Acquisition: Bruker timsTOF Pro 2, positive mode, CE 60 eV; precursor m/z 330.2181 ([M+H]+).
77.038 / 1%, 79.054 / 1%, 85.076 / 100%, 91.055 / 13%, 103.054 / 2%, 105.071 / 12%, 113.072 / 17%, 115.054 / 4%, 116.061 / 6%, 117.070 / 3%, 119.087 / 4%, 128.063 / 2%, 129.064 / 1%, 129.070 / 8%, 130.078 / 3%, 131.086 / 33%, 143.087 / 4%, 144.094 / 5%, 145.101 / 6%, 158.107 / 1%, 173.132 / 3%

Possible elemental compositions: C12H27N9S (-0.6 ppm), C19H27N3O2 (+1.5 ppm), C12H24FN9O (+6.2 ppm), C14H25F2N7 (-9.5 ppm); 19 CHNOPSFCl formulas within 10 ppm. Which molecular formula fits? C19H27N3O2. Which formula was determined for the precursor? C19H28N3O2+. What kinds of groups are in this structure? amide; lactam; tertiary amine; benzene ring; piperazine; pyrrolidine. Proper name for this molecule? 4-{2-[2,2-dimethyl-3-(4-methylphenyl)pyrrolidin-1-yl]-2-oxoethyl}piperazin-2-one. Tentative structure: Cc1ccc(C2CCN(C(=O)CN3CCNC(=O)C3)C2(C)C)cc1.
